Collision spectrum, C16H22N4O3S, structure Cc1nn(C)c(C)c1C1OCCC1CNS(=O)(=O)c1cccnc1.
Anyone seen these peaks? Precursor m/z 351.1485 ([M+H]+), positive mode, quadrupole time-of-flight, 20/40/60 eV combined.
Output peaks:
351.1497 | 100; 171.0233 | 88; 78.0350 | 34; 181.1345 | 33; 111.0927 | 33; 141.9968 | 27; 241.0651 | 16; 79.0425 | 14; 83.0504 | 12; 137.1083 | 5; 179.1189 | 5; 151.1236 | 4; 163.1243 | 4; 144.0121 | 3; 193.1343 | 3; 135.0925 | 3; 123.0925 | 3; 139.0874 | 2
CCS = 177.3
